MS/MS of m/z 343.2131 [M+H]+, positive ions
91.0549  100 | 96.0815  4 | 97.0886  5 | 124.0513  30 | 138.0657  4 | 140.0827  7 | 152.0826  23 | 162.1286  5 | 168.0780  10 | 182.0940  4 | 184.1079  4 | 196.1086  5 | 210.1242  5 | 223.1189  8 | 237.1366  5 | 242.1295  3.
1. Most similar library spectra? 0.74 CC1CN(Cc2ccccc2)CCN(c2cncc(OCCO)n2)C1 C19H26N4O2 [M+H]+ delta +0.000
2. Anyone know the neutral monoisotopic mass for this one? 342.2056
3. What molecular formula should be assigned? C19H26N4O2
4. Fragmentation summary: 152.0826 C7H10N3O+, 124.0513 C5H6N3O+, 91.0549 C7H7+
5. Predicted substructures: alcohol, tertiary amine, benzene ring
6. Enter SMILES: CC1CN(Cc2ccccc2)CCCN1c1cncc(OCCO)n1
7. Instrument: Bruker timsTOF Pro 2
8. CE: 40 eV
9. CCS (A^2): 178.9
